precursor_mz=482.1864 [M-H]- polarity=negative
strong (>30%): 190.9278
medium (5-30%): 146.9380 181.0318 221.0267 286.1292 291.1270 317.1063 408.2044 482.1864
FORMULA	C24H29N5O4S
FRAGMENTS	317.1063 C15H17N4O2S-, 221.0267 C11H9O3S-
SMILES	CCOC(=O)c1ccc(NC(=O)CSc2cc(N3CCC(C(=O)NC4CC4)CC3)ncn2)cc1
NAME	ETHYL 4-[2-({6-[4-(CYCLOPROPYLCARBAMOYL)PIPERIDIN-1-YL]PYRIMIDIN-4-YL}SULFANYL)ACETAMIDO]BENZOATE
INSTRUMENT	Orbitrap ID-X
COLLISION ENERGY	NCE 20
